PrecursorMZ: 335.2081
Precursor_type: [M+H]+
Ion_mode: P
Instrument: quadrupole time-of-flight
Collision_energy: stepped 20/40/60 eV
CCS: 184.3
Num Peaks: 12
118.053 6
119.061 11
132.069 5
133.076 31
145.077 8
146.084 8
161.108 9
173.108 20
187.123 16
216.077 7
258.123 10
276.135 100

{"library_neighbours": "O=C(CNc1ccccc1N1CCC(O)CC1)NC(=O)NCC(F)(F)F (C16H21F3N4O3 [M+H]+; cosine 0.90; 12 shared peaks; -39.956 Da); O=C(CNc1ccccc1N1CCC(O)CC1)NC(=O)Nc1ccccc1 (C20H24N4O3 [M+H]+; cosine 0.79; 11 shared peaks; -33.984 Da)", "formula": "C17H26N4O3", "smiles": "CCCNC(=O)NC(=O)CNc1ccccc1N1CCC(O)CC1", "name": "1-(2-{[2-(4-hydroxypiperidin-1-yl)phenyl]amino}acetyl)-3-propylurea"}
